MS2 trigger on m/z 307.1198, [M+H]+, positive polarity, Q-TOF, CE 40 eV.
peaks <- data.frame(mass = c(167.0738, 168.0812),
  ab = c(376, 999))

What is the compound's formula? C17H14N4O2
Annotation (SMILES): O=C(NC(c1ccccc1)c1ccccn1)c1ccc(=O)[nH]n1
